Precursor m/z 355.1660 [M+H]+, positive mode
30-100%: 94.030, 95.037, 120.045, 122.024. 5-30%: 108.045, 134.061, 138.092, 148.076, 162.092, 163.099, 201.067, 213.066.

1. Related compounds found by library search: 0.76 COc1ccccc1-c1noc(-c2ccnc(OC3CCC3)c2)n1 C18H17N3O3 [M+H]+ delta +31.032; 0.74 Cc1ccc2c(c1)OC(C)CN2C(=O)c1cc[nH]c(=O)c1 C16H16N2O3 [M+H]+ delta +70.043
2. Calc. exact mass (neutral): 354.1580
3. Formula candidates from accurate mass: C20H22N2O4 (+2.2 ppm), C18H27O5P (-2.5 ppm), C13H24F6N2S (+6.5 ppm), C16H18N8O2 (+9.7 ppm); 63 CHNOPSFCl formulas within 10 ppm
4. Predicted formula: C20H22N2O4
5. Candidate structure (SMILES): CC1(C)CN(C(=O)c2ccnc(OC3CCOC3)c2)c2ccccc2O1
6. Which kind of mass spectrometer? Bruker timsTOF Pro 2
7. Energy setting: 60 eV
8. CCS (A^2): 186.0
